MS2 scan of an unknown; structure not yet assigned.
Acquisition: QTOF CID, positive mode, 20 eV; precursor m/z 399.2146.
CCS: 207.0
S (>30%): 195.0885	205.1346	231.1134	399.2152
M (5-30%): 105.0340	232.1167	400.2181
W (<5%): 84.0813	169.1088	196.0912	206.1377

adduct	[M+H]+
neutral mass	398.2066
precursor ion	C20H27N6O3+
fragments	231.1134 C13H15N2O2+; 205.1346 C12H17N2O+; 195.0885 C8H11N4O2+; 105.0340 C7H5O+
diagnostic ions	105.0340 = benzoyl, 84.0813 = tetrahydropyridinium (piperidine type)
formula	C20H26N6O3
rdbe	11
groups	amide; urea; benzene ring; piperidine; pyrazole
smiles	CN(C)C(=O)Cn1cc(NC(=O)N2CCC(NC(=O)c3ccccc3)CC2)cn1
